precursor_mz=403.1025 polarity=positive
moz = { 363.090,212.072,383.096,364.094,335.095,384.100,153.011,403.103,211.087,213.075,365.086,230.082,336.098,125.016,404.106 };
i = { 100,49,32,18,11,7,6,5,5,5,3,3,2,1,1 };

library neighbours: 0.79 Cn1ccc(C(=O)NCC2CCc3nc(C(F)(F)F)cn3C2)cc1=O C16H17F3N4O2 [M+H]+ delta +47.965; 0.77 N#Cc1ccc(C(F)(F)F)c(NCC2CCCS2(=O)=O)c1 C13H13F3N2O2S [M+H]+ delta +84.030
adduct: [M+H]+
formula: C21H17ClF2N2O2
smiles: Cc1[nH]c(=O)c(C(=O)NCC(F)(F)c2ccc(Cl)cc2)cc1-c1ccccc1
instrument: Bruker timsTOF Pro 2
collision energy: 20 eV
ccs: 198.5
